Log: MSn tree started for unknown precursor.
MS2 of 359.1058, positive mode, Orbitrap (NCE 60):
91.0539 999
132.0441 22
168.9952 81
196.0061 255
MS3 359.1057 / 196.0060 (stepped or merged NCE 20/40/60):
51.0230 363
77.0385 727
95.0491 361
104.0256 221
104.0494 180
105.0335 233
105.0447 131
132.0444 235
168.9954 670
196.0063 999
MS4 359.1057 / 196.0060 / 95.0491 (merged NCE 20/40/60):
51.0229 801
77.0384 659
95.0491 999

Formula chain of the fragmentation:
C18H19N2O4S+, minus C10H13NO gives C8H6NO3S+
ADDUCT	[M+H]+
FORMULA	C18H18N2O4S
SMILES	CC(Cc1ccccc1)NC(=O)CN1C(=O)c2ccccc2S1(=O)=O
